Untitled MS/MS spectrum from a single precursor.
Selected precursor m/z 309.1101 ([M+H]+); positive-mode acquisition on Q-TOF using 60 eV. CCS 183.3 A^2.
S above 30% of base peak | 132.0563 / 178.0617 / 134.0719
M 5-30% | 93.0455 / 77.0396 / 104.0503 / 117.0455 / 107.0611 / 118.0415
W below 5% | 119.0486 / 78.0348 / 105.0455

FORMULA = C15H12N6O2
SMILES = Cn1cnc2cc(C(=O)OCc3ccc4[nH]nnc4c3)cnc21
